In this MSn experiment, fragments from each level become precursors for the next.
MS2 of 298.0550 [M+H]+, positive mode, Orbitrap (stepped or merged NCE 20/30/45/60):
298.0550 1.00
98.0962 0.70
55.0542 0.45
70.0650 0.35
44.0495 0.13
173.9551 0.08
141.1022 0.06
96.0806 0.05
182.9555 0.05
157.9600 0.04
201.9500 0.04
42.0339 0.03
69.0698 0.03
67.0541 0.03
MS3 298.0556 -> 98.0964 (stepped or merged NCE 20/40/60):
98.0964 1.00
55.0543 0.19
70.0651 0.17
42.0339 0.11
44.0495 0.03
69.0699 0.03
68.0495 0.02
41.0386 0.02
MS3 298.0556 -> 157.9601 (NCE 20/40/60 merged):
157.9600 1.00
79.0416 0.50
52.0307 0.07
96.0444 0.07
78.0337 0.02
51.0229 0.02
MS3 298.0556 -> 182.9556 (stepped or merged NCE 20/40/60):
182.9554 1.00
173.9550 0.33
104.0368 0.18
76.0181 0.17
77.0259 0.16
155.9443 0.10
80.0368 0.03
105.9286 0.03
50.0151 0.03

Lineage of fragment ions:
C12H17BrN3O+ -(C6H5BrN2O)-> C6H12N+
C12H17BrN3O+ -(C7H12N2O)-> C5H5BrN+
C12H17BrN3O+ -(C6H13NO)-> C6H4BrN2+
Which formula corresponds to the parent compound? C12H16BrN3O. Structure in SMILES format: CN1CCC(NC(=O)c2ncccc2Br)CC1.
